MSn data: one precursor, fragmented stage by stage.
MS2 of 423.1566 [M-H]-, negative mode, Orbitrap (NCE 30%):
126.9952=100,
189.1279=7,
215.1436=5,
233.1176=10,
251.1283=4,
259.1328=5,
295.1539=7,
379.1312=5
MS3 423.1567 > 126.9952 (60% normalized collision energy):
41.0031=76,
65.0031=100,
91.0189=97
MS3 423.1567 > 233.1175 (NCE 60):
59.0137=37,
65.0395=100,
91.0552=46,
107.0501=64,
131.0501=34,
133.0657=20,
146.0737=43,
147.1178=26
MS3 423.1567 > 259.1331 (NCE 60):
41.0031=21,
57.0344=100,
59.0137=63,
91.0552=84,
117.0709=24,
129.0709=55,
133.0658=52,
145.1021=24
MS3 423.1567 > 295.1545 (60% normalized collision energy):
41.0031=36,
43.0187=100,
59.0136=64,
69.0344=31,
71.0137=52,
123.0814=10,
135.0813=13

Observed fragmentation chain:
C22H28ClO6- -(C16H24O5)-> C6H4ClO-
C22H28ClO6- -(C8H11ClO3)-> C14H17O3-
C22H28ClO6- -(C6H9ClO3)-> C16H19O3-
C22H28ClO6- -(C6H5ClO)-> C16H23O5-
1. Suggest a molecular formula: C22H29ClO6
2. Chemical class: Eicosanoids
3. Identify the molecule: cloprostenol
4. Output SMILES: O=C(O)CCCC=CCC1C(O)CC(O)C1C=CC(O)COc1cccc(Cl)c1
